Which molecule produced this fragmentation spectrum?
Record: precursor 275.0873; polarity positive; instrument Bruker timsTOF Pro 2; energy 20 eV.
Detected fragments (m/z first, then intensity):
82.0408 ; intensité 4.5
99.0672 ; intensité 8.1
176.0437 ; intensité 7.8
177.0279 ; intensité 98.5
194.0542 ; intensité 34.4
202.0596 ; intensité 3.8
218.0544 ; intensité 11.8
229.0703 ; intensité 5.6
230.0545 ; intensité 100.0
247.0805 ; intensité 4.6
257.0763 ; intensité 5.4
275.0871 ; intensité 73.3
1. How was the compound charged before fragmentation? [M+H]+
2. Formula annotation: C9H9F3N6O
3. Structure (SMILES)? n1n[nH]cc1CNC(=O)c1[nH]nc(C(F)(F)F)c1C
